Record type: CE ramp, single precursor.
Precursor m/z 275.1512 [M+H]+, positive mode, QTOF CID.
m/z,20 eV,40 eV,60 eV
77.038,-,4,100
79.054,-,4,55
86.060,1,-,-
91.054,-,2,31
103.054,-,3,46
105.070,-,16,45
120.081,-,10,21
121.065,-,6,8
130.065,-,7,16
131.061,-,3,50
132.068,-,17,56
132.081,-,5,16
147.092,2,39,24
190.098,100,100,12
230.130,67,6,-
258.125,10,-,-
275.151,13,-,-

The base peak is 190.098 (C10H12N3O+) when the collision energy is low and 77.038 (C6H5+) when it is high.
Question: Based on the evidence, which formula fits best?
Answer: C14H18N4O2
Question: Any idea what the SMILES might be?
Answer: CCC(C(N)=O)n1c(=O)ncn1-c1cc(C)ccc1C
